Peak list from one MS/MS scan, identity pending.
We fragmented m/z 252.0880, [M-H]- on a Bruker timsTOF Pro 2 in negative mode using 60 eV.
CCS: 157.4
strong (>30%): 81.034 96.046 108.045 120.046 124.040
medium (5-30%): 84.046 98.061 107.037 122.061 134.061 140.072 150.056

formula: C12H15NO5
smiles: Cc1occc1C(=O)N1CCCC(O)(C(=O)O)C1
